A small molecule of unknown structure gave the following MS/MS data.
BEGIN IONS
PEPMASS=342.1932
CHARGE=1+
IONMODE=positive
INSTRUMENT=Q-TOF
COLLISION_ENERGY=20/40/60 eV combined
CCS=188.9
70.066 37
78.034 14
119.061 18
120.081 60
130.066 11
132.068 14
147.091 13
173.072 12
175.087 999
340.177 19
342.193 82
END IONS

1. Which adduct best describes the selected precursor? [M+H]+
2. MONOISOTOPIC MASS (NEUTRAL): 341.1852
3. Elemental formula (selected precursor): C18H24N5O2+
4. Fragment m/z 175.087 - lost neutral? C8H13N3O
5. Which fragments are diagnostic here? 70.066 = pyrrolinium (proline/pyrrolidine immonium)
6. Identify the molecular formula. C18H23N5O2
7. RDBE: 10
8. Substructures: amide; methoxy; pyridine; pyrrolidine; imidazole
9. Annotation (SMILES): COC1CC(c2ncc[nH]2)N(C(=O)c2ccc(N3CCCC3)nc2)C1
10. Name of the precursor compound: 5-[(4R)-2-(1H-imidazol-2-yl)-4-methoxypyrrolidine-1-carbonyl]-2-(pyrrolidin-1-yl)pyridine
